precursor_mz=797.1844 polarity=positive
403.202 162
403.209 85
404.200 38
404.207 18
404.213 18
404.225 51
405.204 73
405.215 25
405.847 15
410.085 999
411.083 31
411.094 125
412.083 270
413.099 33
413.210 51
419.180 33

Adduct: [2M+Na]+
Formula: C17H17ClF3N3O2
Instrument: Bruker timsTOF Pro 2
Collision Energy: 40 eV
Ccs: 271.9
